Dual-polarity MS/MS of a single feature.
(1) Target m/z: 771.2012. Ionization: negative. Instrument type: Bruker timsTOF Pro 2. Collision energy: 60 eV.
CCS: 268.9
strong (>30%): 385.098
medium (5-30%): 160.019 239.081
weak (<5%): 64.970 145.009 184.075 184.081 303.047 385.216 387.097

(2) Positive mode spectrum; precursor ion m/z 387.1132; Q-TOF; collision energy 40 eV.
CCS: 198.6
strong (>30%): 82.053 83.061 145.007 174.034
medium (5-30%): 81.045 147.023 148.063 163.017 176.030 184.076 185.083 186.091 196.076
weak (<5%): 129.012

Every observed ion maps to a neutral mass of 386.1042 from 771.2012 as [2M-H]-, 386.1059 from 387.1132 as [M+H]+.
- Proposed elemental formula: C18H18N4O4S
- Major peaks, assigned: from the [2M-H]- precursor, 385.098 C18H17N4O4S-, 160.019 C4H6N3O2S-, 145.009 C4H5N2O2S-
- Proposed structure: Cn1cnc(S(=O)(=O)NCC(=O)Nc2ccc(Oc3ccccc3)cc2)c1
